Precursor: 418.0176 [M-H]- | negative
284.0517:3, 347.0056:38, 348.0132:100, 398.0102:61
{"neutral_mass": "419.0251", "formula": "C17H10F5NO4S", "fragments": "398.0102 C17H8F4NO4S-, 284.0517 C16H8F2NO2-", "class": "Organic oxygen compounds > Organooxygen compounds > Ethers", "groups": "sulfone; alcohol; nitrile; benzene ring; aryl fluoride", "smiles": "N#Cc1cc(F)cc(Oc2ccc(S(=O)(=O)C(F)F)c3c2CC(F)(F)C3O)c1", "name": "(Rac)-PT2399", "instrument": "Orbitrap ID-X", "collision_energy": "NCE 20"}
